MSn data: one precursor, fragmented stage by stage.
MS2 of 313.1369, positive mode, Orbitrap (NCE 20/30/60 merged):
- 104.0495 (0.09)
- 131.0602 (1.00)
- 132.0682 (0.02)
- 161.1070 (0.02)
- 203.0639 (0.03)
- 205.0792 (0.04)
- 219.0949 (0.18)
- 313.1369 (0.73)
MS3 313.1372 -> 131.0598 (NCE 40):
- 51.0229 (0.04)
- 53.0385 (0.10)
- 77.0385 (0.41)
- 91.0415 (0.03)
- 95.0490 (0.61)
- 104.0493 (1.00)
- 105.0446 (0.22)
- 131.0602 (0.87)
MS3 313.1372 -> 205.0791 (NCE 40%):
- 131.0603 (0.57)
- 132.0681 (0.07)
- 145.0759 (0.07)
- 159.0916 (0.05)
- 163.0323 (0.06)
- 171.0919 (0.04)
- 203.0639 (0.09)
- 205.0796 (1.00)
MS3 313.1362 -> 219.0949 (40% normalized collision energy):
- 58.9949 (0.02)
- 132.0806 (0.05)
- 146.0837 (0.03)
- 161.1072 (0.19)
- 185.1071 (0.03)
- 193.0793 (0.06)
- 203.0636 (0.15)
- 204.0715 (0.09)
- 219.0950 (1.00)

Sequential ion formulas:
C18H21N2OS+ -(C10H14OS)-> C8H7N2+
C18H21N2OS+ -(C7H8O)-> C11H13N2S+
adduct: [M+H]+
formula: C18H20N2OS
smiles: Cc1cccc(OCCCSCc2nc3ccccc3[nH]2)c1
